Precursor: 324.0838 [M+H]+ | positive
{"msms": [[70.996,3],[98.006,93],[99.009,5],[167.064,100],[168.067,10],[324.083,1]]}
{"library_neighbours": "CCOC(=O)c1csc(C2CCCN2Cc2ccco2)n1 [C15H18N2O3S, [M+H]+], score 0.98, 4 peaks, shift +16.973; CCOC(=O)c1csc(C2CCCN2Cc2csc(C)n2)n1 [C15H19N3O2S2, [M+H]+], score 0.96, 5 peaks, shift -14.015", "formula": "C14H17N3O2S2", "smiles": "CCOC(=O)c1csc(C2CCCN2Cc2cncs2)n1", "instrument": "Bruker timsTOF Pro 2", "collision_energy": "20/40/60 eV combined", "ccs": "174.5"}
